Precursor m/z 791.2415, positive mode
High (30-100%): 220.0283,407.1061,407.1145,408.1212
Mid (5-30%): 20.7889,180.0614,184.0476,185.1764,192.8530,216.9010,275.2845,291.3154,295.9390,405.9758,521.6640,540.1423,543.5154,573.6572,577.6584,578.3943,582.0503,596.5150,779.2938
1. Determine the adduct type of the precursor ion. [2M+Na]+
2. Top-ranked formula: C19H20N4O3S
3. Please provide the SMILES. O=C(CCc1nnc(-c2ccsc2)o1)Nc1ccc(OC2CCCC2)nc1
4. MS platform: Bruker timsTOF Pro 2
5. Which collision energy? 60 eV
6. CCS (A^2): 281.2
